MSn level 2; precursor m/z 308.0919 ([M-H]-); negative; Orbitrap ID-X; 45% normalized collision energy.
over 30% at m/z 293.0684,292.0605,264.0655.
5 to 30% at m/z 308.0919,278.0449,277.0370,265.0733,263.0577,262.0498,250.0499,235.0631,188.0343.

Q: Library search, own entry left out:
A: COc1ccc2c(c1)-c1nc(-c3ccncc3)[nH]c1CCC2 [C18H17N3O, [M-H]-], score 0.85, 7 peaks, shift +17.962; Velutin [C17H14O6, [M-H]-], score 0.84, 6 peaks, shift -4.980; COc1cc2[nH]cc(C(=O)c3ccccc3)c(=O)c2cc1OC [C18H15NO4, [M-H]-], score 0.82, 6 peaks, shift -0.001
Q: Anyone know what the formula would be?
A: C18H15NO4
Q: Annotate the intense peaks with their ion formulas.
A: 293.0684 C17H11NO4-; 292.0605 C17H10NO4-; 278.0449 C16H8NO4-; 264.0655 C16H10NO3-; 263.0577 C16H9NO3-
Q: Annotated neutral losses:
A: CH3 (a methyl radical) to 293.0684
Q: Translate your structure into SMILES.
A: COc1cc(OC)c2c(=O)c(C(=O)c3ccccc3)c[nH]c2c1
